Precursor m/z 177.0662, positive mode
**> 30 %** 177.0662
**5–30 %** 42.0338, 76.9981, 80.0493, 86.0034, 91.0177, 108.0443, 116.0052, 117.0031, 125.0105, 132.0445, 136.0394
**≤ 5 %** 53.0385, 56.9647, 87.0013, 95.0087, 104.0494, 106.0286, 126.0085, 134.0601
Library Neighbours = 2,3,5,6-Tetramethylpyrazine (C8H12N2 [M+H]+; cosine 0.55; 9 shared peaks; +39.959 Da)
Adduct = [M+H]+
Candidate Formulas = C9H8N2O2 (+2.0 ppm), C6H9FN2O3 (-4.5 ppm)
Formula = C9H8N2O2
Class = Benzodiazines
Groups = phenol, benzene ring, pyrimidine
Smiles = Cc1nc(=O)c2cccc(O)c2[nH]1
Instrument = Orbitrap ID-X
Collision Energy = NCE 20/60 merged
